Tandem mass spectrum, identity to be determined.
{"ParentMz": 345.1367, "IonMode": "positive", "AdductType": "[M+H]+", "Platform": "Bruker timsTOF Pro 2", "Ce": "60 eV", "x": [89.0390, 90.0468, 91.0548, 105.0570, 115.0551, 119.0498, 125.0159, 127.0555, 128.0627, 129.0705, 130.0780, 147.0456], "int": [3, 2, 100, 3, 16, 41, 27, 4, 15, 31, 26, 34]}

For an [M+H]+ ion, the uncharged species has mass 345.1367 - 1.0073 = 344.1294 Da.
72 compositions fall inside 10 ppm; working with C19H21ClN2O2 (+0.8 ppm; RDBE 10).
Peak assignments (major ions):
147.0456 C9H7O2+, loss of C10H15ClN2
130.0780 C10H10+, loss of C9H12ClN2O2
129.0705 C10H9+, loss of C9H13ClN2O2
125.0159 C7H6Cl+, loss of C12H16N2O2; chlorobenzyl
119.0498 C8H7O+, loss of C11H15ClN2O
115.0551 C9H7+, loss of C10H15ClN2O2
91.0548 C7H7+, loss of C12H15ClN2O2; benzyl/tropylium
Cleaved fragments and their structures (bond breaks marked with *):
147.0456 *C(=O)c1cccc(C(*)CO)c1
125.0159 *C(*)c1ccc(Cl)cc1
119.0498 *c1cccc(C(*)CO)c1
Our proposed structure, C(O)C(N)c1cccc(C(=O)N2CCCC2c2ccc(Cl)cc2)c1, matches the formula C19H21ClN2O2.
